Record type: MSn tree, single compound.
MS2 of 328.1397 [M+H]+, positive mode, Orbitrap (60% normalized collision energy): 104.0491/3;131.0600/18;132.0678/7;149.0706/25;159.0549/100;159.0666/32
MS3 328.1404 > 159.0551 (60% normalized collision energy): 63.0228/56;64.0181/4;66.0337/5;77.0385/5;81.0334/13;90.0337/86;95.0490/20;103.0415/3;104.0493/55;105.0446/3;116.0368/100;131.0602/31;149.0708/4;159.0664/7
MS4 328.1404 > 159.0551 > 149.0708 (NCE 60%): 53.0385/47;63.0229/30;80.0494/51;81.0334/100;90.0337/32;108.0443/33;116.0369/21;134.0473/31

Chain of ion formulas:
C16H18N5O3+ -(C7H11N3O2)-> C9H7N2O+
Question: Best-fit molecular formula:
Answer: C16H17N5O3
Question: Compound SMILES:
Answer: CN1C(=O)NC2(CCN(C(=O)c3ccc4c(c3)ncn4C)C2)C1=O
